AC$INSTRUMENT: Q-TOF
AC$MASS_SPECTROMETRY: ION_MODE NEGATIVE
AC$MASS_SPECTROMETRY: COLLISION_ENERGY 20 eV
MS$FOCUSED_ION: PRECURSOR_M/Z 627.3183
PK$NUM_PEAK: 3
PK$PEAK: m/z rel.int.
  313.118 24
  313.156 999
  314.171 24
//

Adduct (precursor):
[2M-H]-
MolecularFormula:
C18H22N2O3
